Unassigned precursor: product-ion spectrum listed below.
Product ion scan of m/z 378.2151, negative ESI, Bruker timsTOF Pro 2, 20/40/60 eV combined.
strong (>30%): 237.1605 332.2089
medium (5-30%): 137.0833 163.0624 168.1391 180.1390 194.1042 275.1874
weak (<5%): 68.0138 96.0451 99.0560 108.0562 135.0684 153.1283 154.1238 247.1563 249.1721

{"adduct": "[M+HCOO]-", "neutral_mass": "333.2165", "formula": "C17H27N5O2", "rdbe": "7", "groups": "amide", "smiles": "CNC(=O)C1Cn2c(C)nnc2CN1C(=O)C1CC(C(C)(C)C)C1"}
